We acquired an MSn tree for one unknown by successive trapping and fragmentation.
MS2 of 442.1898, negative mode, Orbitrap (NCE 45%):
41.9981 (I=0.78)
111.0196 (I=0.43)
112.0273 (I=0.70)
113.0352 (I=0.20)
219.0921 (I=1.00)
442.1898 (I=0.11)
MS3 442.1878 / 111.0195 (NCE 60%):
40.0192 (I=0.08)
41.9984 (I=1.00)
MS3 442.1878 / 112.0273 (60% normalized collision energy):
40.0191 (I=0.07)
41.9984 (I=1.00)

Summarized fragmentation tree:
C25H24N5O3-, minus C21H21N3O gives C4H3N2O2-
1. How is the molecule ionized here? [M-H]-
2. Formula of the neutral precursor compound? C25H25N5O3
3. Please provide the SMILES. Cc1ccc2nc(-c3cccnc3)cc(C(=O)N3CCCC3CC3(C)NC(=O)NC3=O)c2c1
